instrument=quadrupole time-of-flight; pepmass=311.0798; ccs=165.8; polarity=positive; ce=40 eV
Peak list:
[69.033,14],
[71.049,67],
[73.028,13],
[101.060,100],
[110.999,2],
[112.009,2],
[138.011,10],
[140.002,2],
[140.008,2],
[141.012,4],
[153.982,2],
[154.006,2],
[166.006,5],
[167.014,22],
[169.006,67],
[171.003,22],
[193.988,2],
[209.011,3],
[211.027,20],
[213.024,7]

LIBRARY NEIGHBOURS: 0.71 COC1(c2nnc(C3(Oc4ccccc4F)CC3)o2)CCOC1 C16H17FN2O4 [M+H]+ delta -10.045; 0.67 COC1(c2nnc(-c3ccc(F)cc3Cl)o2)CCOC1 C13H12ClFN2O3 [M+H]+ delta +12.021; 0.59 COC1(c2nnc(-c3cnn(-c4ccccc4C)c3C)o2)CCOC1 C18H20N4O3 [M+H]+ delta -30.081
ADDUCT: [M+H]+
NEUTRAL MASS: 310.0720
CANDIDATE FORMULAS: C6H17Cl2FN6O3 (+0.6 ppm), C14H15ClN2O4 (+1.6 ppm), C10H13F3N4O2S (+4.5 ppm); 65 CHNOPSFCl formulas within 10 ppm
FORMULA: C14H15ClN2O4
FRAGMENTS: 211.027 C9H8ClN2O2+; 141.012 C7H6ClO+; 101.060 C5H9O2+; 73.028 C3H5O2+; 71.049 C4H7O+; 69.033 C4H5O+
SMILES: COc1cccc(Cl)c1-c1nnc(C2(OC)CCOC2)o1
